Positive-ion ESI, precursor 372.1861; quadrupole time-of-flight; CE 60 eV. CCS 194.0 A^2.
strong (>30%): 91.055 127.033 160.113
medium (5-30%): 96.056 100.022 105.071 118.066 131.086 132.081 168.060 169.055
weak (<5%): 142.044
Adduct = [M+H]+
Formula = C19H25N5OS
Smiles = C1CCCN1C(=O)C(c1ccccc1)N1CCN(c2nc(C)ns2)CC1
